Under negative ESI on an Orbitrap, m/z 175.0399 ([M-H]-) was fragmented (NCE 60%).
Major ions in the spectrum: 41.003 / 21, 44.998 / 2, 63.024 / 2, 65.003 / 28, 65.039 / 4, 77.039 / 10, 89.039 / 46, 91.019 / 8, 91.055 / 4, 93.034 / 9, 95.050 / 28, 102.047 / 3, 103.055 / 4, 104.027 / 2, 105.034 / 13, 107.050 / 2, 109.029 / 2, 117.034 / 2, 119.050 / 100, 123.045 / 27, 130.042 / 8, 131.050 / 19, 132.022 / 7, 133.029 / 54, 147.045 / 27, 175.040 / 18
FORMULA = C10H8O3
SMILES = Cc1cc(=O)oc2cc(O)ccc12
NAME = 4-methylumbelliferone
REPORTED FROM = Ferula fukanensis
